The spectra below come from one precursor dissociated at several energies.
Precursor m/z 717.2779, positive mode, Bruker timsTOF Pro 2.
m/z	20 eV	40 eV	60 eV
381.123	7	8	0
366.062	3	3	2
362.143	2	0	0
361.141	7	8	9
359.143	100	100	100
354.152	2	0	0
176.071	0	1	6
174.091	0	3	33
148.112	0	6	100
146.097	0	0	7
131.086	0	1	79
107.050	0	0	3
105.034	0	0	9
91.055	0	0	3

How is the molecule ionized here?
[2M+H]+
For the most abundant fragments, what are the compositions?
174.091 C11H12NO+, 148.112 C10H14N+, 131.086 C10H11+
What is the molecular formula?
C19H22N2O3S
Structure, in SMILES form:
c1(S(C)(=O)=O)ccc(CNC(=O)N2CCC(c3ccccc3)C2)cc1
What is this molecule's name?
N-[(4-methanesulfonylphenyl)methyl]-3-phenylpyrrolidine-1-carboxamide
